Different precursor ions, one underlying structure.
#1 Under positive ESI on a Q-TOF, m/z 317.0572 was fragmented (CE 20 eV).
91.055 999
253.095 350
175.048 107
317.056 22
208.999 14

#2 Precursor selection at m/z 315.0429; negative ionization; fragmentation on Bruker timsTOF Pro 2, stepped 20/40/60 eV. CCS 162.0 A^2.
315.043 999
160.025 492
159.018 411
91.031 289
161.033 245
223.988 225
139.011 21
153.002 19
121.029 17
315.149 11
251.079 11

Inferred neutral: 316.0499 from 317.0572 as [M+H]+, 316.0502 from 315.0429 as [M-H]-
{"formula": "C13H11F3N2O2S", "fragments": "from the [M-H]- precursor, 223.988 C6H3F3N2O2S-; 161.033 C6H4F3N2-; 159.018 C6H2F3N2-", "smiles": "O=S(=O)(Cc1ccccc1)Nc1cccc(C(F)(F)F)n1"}
